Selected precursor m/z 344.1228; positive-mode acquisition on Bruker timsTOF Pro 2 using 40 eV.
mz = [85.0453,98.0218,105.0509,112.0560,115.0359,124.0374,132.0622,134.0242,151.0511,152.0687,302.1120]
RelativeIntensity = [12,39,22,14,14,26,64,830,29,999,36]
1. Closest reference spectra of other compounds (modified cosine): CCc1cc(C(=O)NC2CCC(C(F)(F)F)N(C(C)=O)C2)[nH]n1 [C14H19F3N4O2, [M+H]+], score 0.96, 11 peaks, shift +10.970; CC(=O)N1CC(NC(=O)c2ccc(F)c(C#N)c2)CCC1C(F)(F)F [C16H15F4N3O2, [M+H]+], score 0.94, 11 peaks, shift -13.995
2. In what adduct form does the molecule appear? [M+H]+
3. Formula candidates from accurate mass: C10H20ClF2N7S (-0.7 ppm), C15H16F3N3O3 (+3.3 ppm), C18H15F2N3O2 (+6.7 ppm), C16H22ClNO5 (-9.1 ppm); 70 CHNOPSFCl formulas within 10 ppm
4. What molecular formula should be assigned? C15H16F3N3O3
5. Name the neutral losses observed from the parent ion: C2H2O (ketene) to 302.1120
6. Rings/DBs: 8
7. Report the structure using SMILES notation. CC(=O)N1CC(NC(=O)c2cc(C#N)oc2C)CCC1C(F)(F)F
